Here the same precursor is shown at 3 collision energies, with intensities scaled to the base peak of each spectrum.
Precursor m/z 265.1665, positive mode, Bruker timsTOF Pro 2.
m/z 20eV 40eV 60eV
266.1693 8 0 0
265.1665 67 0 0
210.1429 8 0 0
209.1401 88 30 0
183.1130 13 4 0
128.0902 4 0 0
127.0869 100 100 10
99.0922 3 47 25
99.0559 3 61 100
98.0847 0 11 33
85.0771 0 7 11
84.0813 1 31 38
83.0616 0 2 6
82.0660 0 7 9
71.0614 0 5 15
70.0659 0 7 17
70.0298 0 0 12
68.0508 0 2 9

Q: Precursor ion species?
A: [M+H]+
Q: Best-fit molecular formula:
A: C13H20N4O2
Q: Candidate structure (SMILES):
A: CCC(=O)N1CCCN(c2nc(C3CC3)no2)CC1
Q: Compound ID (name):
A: 1-[4-(3-cyclopropyl-1,2,4-oxadiazol-5-yl)-1,4-diazepan-1-yl]propan-1-one
